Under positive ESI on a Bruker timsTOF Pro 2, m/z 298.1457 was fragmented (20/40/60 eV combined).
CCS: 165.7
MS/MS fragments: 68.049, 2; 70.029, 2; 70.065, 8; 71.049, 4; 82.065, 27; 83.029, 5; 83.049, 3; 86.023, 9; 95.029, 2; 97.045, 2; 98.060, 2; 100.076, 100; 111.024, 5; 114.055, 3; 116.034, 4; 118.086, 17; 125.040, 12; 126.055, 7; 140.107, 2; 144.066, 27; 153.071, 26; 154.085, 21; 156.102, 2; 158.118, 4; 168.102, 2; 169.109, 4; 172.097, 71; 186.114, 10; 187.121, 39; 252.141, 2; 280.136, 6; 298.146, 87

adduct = [M+H]+
neutral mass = 297.1376
formula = C15H20FNO4
precursor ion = C15H21FNO4+
rdbe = 6
groups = amide, alcohol, benzene ring, pyrrolidine, aryl fluoride
smiles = CCC(Oc1ccccc1F)C(=O)N1CCC(O)(CO)C1
